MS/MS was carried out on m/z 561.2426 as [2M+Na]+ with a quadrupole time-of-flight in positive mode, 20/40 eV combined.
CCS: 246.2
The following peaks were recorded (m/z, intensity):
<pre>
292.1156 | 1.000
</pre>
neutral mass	269.1277
formula	C14H15N5O
fragments	292.1156 C14H15N5NaO+
